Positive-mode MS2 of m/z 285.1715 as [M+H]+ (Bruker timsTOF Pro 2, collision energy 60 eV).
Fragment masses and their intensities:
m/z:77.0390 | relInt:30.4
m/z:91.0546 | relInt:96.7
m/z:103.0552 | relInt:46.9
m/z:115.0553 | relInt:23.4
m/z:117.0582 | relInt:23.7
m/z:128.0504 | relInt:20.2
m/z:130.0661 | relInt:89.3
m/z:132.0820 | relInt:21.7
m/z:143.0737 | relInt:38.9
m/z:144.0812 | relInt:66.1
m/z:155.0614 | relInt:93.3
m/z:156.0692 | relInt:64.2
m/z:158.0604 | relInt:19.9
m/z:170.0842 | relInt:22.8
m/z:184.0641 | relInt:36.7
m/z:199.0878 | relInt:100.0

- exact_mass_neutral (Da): 284.1637
- What's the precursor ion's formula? C16H21N4O+
- Which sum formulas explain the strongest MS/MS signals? 199.0878 C12H11N2O+; 184.0641 C11H8N2O+; 170.0842 C11H10N2+; 156.0692 C10H8N2+; 155.0614 C10H7N2+; 91.0546 C7H7+; 77.0390 C6H5+
- Deduce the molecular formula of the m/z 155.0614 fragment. C10H7N2+
- m/z 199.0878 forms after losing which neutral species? C4H10N2
- Are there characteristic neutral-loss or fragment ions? 77.0390 = phenyl
- Predicted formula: C16H20N4O
- Degrees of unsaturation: 9
- What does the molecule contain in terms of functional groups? amide, secondary amine, benzene ring, pyrrolidine, pyrazole
- Proposed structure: c1cccc(-n2ncc(C(=O)NC3CCNC3)c2C)c1C
